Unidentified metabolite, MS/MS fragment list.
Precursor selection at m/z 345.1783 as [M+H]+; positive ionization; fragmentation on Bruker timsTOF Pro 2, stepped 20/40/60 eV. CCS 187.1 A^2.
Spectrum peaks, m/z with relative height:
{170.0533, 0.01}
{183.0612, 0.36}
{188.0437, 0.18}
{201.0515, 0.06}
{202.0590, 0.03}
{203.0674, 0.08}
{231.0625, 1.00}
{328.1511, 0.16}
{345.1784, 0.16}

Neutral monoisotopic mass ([M+H]+): 345.1783 - 1.0073 = 344.1710 Da
Of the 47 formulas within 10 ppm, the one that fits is C20H22F2N2O (+2.9 ppm, RDBE 10).
Candidate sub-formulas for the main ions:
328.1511 C20H20F2NO+, loss of ammonia (H3N)
231.0625 C14H9F2O+, loss of C6H14N2
203.0674 C13H9F2+, loss of C7H14N2O
201.0515 C13H7F2+, loss of C7H16N2O
188.0437 C12H6F2+, loss of C8H17N2O
Substructure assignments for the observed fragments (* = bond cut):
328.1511 *C1CCN(C(=O)c2ccc(-c3ccc(F)cc3C)c(F)c2)C(C)C1
231.0625 *C(=O)c1ccc(-c2ccc(F)cc2C)c(F)c1
203.0674 *c1ccc(-c2ccc(F)cc2C)c(F)c1
201.0515 *c1ccc(-c2ccc(F)cc2C)c(F)c1
The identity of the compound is Cc1cc(F)ccc1-c1ccc(C(=O)N2CCC(N)CC2C)cc1F, formula C20H22F2N2O.
